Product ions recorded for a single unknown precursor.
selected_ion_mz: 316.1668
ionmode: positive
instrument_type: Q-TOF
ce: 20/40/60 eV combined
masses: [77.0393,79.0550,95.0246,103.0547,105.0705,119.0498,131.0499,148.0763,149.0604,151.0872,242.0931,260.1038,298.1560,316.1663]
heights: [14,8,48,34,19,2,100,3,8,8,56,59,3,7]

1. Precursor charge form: [M+H]+
2. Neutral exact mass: 315.1583
3. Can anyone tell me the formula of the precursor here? C17H22N3O3+
4. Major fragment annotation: 260.1038 C13H14N3O3+, 242.0931 C13H12N3O2+, 149.0604 C9H9O2+, 131.0499 C9H7O+, 105.0705 C8H9+, 103.0547 C8H7+, 95.0246 C4H3N2O+, 77.0393 C6H5+
5. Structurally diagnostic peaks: 77.0393 = phenyl
6. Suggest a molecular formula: C17H21N3O3
7. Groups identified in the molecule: carboxylic acid, amide, benzene ring, pyrazole
8. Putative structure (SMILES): C(CNC(=O)c1cnn(C(C)(C)C)c1)c1ccc(C(=O)O)cc1
9. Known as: 4-{2-[(1-tert-butyl-1H-pyrazol-4-yl)formamido]ethyl}benzoic acid
